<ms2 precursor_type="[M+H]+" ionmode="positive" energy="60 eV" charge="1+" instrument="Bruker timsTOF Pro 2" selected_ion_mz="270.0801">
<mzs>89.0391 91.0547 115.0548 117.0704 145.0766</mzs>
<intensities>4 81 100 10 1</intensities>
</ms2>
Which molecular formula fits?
C12H15NO4S
Predicted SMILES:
S(=O)(=O)(c1ccc2c(c1)CCC2)N(C)CC(=O)O
